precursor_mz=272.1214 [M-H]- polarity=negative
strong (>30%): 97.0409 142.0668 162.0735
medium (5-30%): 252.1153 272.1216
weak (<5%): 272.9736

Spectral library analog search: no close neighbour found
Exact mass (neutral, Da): 273.1289
Which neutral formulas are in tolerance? C12H17F2N3O2 (-0.8 ppm), C9H18F3N3O3 (-4.9 ppm), C18H15N3 (+7.6 ppm); 16 CHNOPSFCl formulas within 10 ppm
Identify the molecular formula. C12H17F2N3O2
Formula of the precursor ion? C12H16F2N3O2-
Detected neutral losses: FH (hydrogen fluoride) to 252.1153
Moieties: amide
Best-matching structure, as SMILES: Cc1noc(CCNC(=O)C2CCC(F)(F)CC2)n1
Instrument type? Bruker timsTOF Pro 2
Which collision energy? 20 eV
Collision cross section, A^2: 163.5
